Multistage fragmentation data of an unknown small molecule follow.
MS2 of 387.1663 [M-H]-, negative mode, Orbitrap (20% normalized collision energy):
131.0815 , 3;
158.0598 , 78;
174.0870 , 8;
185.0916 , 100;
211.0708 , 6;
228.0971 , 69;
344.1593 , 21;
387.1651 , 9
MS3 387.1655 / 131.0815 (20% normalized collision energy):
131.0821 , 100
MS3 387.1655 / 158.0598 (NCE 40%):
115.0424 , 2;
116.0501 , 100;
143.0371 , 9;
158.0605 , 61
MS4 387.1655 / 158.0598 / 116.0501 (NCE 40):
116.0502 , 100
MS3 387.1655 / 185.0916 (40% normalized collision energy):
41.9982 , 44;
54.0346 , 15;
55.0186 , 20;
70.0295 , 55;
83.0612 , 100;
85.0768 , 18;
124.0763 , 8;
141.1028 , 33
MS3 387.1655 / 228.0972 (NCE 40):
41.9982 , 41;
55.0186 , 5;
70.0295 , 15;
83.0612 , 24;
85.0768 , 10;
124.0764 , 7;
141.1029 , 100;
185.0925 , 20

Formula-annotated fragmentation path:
C19H23N4O5-, minus C10H9NO gives C9H14N3O4-
Write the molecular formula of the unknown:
C19H24N4O5
In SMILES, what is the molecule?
CC(=O)c1cn(CCC(=O)NC(CCCNC(N)=O)C(=O)O)c2ccccc12
